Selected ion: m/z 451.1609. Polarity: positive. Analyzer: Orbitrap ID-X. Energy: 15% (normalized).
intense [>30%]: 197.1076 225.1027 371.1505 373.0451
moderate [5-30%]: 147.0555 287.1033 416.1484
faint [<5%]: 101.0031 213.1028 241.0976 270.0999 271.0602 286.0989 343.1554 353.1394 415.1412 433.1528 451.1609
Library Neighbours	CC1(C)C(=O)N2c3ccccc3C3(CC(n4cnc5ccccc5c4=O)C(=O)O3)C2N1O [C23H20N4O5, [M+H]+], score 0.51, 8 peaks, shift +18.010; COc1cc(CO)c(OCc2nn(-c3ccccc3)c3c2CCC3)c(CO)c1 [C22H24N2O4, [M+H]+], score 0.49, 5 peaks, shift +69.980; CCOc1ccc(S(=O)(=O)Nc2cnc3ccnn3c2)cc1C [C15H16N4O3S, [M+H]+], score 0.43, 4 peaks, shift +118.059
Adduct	[M+H]+
Candidate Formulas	C23H22N4O6 (-0.7 ppm), C13H28FN4O10P (+2.0 ppm), C24H26N4OS2 (-2.6 ppm), C28H28Cl2O (+4.2 ppm), C20H29Cl2F5O (+4.6 ppm); 127 CHNOPSFCl formulas within 5 ppm
Formula	C23H22N4O6
Fragments	416.1484 C23H20N4O4+, 371.1505 C22H19N4O2+, 225.1027 C14H13N2O+, 197.1076 C13H13N2+, 147.0555 C8H7N2O+
Class	Diazanaphthalenes / Benzodiazines
Smiles	CC1(C)C(=O)N2c3ccccc3C(O)(CC(C(=O)O)n3cnc4ccccc4c3=O)C2N1O
